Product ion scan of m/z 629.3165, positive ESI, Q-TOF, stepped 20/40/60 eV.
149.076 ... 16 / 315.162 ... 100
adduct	[2M+H]+
neutral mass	314.1543
formula	C17H19FN4O
fragments	315.162 C17H20FN4O+; 149.076 C10H10F+
smiles	O=C(NCc1ccc(C2CC2)cc1F)C1CCc2nncn2C1
